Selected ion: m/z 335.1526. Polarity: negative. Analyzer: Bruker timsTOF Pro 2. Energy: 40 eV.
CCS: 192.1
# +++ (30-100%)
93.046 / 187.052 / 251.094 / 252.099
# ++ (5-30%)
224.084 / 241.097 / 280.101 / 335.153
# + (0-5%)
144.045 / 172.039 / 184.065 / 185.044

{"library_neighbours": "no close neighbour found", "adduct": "[M-H]-", "formula": "C19H20N4O2", "precursor_ion": "C19H19N4O2-", "fragments": "251.094 C14H11N4O-; 187.052 C10H7N2O2-; 93.046 C5H5N2-", "groups": "amide, lactam, benzene ring, pyridine", "name": "4-amino-N-[1-(cyclopropylmethyl)-2-oxo-1,2,3,4-tetrahydroquinolin-6-yl]pyridine-2-carboxamide", "smiles": "Nc1ccnc(C(=O)Nc2ccc3c(c2)CCC(=O)N3CC2CC2)c1"}
